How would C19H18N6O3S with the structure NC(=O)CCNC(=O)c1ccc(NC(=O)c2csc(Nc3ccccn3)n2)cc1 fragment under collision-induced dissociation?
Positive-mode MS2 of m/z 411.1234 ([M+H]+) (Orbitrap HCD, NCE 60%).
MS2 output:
**S (over 30%)** 222.034 176.028 [C8H6N3S+] 105.045 [C6H5N2+]
**M (5 to 30%)** 204.023 [C9H6N3OS+] 121.029 120.045 [C7H6NO+] 96.044
**W (up to 5%)** 203.039 [C9H7N4S+] 136.009
